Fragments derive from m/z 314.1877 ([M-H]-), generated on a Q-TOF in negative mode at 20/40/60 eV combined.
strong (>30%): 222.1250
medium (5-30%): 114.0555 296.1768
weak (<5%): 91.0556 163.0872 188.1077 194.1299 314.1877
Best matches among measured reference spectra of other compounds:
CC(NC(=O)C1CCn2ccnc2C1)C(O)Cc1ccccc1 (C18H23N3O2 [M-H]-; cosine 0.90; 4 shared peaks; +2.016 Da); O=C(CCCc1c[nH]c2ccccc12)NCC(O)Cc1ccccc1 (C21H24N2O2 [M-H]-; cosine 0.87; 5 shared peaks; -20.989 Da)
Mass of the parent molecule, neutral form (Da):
315.1947
Candidate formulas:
C18H25N3O2 (+0.9 ppm), C16H30NO3P (-4.3 ppm), C14H21N9 (+9.5 ppm); 18 CHNOPSFCl formulas within 10 ppm
What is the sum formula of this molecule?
C18H25N3O2
Key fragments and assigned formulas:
296.1768 C18H22N3O-; 222.1250 C11H16N3O2-; 188.1077 C12H14NO-; 114.0555 C5H8NO2-; 91.0556 C7H7-
Annotated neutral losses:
H2O (water) to 296.1768, C7H8 (toluene) to 222.1250
Present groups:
amide, alcohol, benzene ring, pyrazole
Any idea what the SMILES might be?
Cc1n[nH]c(C)c1CC(C)C(=O)NCC(O)Cc1ccccc1
What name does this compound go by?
3-(3,5-dimethyl-1H-pyrazol-4-yl)-N-(2-hydroxy-3-phenylpropyl)-2-methylpropanamide
